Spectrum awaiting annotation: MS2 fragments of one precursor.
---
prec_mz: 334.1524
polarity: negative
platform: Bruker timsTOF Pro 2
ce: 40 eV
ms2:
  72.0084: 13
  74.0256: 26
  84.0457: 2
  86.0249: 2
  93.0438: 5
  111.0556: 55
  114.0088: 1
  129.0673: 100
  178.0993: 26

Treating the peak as [M-H]- leaves a neutral of 334.1524 + 1.0073 = 335.1597 Da.
Mass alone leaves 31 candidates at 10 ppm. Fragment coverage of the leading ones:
C15H21N5O4 +1.0 ppm, 100%
C12H22FN5O5 -2.4 ppm, 100%
C10H22ClN9O2 +3.5 ppm, 100%
C13H26N3O5P -4.0 ppm, 100%
Candidate C15H21N5O4 preferred (+1.0 ppm, RDBE 8); candidates such as C12H22FN5O5 achieve the same coverage only with more heteroatom kinds.
So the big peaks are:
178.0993 C9H12N3O-, loss of C6H8N2O3
129.0673 C5H9N2O2-, loss of C10H11N3O2
111.0556 C5H7N2O-, loss of C10H13N3O3
93.0438 C5H5N2-, loss of C10H15N3O4
74.0256 C2H4NO2-, loss of C13H16N4O2
72.0084 C2H2NO2-, loss of C13H18N4O2
Matched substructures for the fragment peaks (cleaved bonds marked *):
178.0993 *Nc1ccc(N2CCOCC2)nc1
129.0673 *N1CCOC(C(N)=O)C1
93.0438 *Nc1ccc(*)nc1
74.0256 *OC(*)C(N)=O
Conclusion: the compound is NC(=O)C1CN(C(=O)Nc2ccc(N3CCOCC3)nc2)CCO1, formula C15H21N5O4.
